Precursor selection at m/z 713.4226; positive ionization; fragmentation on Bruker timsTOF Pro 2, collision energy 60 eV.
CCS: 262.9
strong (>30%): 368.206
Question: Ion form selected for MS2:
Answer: [2M+Na]+
Question: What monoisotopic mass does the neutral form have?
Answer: 345.2165
Question: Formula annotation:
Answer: C18H27N5O2
Question: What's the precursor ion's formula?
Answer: C36H54N10NaO4+
